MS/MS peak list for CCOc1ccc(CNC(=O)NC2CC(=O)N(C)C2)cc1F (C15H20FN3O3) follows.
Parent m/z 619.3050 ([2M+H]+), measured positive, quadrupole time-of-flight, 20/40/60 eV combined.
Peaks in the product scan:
310.157,999 153.071,566 98.061,411 115.088,123 141.067,50
CCS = 228.2
